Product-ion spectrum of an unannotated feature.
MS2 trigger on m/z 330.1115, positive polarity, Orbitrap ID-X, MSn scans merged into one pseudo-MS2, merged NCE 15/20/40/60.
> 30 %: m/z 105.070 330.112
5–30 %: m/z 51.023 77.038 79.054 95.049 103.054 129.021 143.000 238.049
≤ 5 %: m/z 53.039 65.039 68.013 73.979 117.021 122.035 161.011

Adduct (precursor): [M+H]+
Computed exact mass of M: 329.1043
Formula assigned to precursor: C16H17ClN5O+
Assign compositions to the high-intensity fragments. 238.049 C9H9ClN5O+; 143.000 C5H4ClN2O+; 122.035 C5H4N3O+; 105.070 C8H9+; 103.054 C8H7+; 79.054 C6H7+; 77.038 C6H5+
Which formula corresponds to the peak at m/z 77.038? C6H5+
What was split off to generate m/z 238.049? C7H8
What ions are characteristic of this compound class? 77.038 = phenyl
What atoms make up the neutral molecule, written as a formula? C16H16ClN5O
Degrees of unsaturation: 11
Functional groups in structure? amide; benzene ring; pyrazole; aryl chloride
Top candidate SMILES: Cc1ccccc1Cn1cc(NC(=O)c2nn(C)cc2Cl)cn1
